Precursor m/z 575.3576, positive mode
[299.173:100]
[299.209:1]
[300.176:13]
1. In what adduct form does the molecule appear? [2M+Na]+
2. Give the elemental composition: C16H24N2O2
3. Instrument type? Bruker timsTOF Pro 2
4. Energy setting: 20 eV
5. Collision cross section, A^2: 245.9
